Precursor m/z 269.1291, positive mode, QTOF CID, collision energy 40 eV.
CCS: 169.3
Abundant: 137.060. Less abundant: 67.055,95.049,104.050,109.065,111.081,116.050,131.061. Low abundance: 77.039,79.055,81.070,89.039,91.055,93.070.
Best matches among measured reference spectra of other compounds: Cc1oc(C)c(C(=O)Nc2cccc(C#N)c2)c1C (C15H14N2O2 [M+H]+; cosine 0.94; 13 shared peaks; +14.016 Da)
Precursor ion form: [M+H]+
What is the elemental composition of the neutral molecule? C16H16N2O2
Product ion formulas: 137.060 C8H9O2+; 131.061 C8H7N2+; 116.050 C8H6N+; 111.081 C7H11O+; 109.065 C7H9O+; 104.050 C7H6N+; 95.049 C6H7O+; 67.055 C5H7+
Compound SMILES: Cc1oc(C)c(C(=O)Nc2ccc(CC#N)cc2)c1C
